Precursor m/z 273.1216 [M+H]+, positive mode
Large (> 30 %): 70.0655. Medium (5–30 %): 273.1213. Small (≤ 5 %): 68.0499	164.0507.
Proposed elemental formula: C13H15F3N2O
Precursor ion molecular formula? C13H16F3N2O+
Formula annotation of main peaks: 70.0655 C4H8N+
Which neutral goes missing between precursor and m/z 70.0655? C9H8F3NO
Connectivity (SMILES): c1(CC(F)(F)F)cccc(NC(=O)C2CCCN2)c1
Which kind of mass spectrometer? Bruker timsTOF Pro 2
Which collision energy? stepped 20/40/60 eV
Collision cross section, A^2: 158.7
